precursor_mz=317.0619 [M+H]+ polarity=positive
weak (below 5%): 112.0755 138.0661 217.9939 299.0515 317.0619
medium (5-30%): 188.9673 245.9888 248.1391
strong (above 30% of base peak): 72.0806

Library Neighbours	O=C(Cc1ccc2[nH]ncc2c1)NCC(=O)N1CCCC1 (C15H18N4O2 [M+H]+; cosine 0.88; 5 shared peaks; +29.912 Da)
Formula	C12H16N2O4S2
Fragments	245.9888 C8H8NO4S2+, 188.9673 C6H5O3S2+, 72.0806 C4H10N+
Smiles	CS(=O)(=O)c1cc(C(=O)NCC(=O)N2CCCC2)cs1
Name	5-methanesulfonyl-N-[2-oxo-2-(pyrrolidin-1-yl)ethyl]thiophene-3-carboxamide
Instrument	Orbitrap ID-X
Collision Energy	NCE 20
